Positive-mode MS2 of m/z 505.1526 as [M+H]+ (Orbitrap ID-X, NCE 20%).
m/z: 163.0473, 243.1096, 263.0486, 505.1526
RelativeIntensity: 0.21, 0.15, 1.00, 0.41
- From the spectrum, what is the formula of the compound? C24H23F3N4O3S
- For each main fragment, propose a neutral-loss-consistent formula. 263.0486 C12H11N2O3S+, 243.1096 C12H14F3N2+, 163.0473 C6H6F3N2+
- Name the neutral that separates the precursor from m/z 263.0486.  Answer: C12H13F3N2
- Name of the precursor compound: CCR6 inhibitor 1
- Canonical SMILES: C1CC(S(=O)(=O)c2ccc(-c3ccnc(C(N)=O)c3)cc2)CCC1Nc1ccc(C(F)(F)F)cn1
